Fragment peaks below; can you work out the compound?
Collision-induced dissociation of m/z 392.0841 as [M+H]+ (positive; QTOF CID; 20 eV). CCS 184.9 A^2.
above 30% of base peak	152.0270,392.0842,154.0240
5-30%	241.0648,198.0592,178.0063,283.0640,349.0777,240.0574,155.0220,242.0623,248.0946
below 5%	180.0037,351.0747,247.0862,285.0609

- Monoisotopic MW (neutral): 391.0757
- Assign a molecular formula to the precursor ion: C18H19ClN3O3S+
- Base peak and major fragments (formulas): 283.0640 C16H12ClN2O+; 247.0862 C16H11N2O+; 198.0592 C9H12NO2S+
- What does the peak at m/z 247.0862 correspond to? C16H11N2O+
- Neutral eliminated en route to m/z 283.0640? C2H7NO2S
- Top-ranked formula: C18H18ClN3O3S
- How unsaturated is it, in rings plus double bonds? 11
- What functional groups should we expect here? amide; sulfonamide; benzene ring; indole; aryl chloride
- Which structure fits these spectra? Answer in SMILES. CN(C)S(=O)(=O)c1cccc(CNC(=O)c2[nH]c3ccccc3c2Cl)c1
